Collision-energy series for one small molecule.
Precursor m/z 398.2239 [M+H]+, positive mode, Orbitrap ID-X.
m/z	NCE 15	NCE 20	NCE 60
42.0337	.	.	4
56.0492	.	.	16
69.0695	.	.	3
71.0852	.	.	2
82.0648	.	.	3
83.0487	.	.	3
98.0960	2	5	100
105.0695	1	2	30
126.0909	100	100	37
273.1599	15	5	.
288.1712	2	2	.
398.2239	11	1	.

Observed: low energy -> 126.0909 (C7H12NO+) base peak; high energy -> 98.0960 (C6H12N+) base peak.
Question: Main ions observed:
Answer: 273.1599 C16H21N2O2+, 126.0909 C7H12NO+, 105.0695 C8H9+, 98.0960 C6H12N+, 56.0492 C3H6N+
Question: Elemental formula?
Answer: C23H28FN3O2
Question: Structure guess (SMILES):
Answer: Cc1ccc(CNC(=O)C2(C)CCN(C(=O)Nc3ccc(C)c(F)c3)CC2)cc1
Question: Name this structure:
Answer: N1-(3-FLUORO-4-METHYLPHENYL)-4-METHYL-N4-[(4-METHYLPHENYL)METHYL]PIPERIDINE-1,4-DICARBOXAMIDE
